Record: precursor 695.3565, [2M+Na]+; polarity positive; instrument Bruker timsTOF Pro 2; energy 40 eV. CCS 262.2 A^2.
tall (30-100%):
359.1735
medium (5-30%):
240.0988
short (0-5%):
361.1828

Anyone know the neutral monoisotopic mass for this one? 336.1838. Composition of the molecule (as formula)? C21H24N2O2. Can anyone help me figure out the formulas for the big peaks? 359.1735 C21H24N2NaO2+, 240.0988 C13H15NNaO2+. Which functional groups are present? amide; aniline nitrogen; benzene ring. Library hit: N-{2-[(2,3-dihydro-1H-indol-1-yl)methyl]phenyl}-2-(oxolan-2-yl)acetamide. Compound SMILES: c1ccc(NC(=O)CC2CCCO2)c(CN2CCc3ccccc32)c1.
